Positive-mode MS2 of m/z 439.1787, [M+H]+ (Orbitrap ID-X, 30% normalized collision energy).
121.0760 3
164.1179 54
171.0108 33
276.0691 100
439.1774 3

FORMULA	C23H26N4O3S
SMILES	n1ccccc1N1CCN(Cc2ccc(NS(=O)(=O)c3ccc(OC)cc3)cc2)CC1
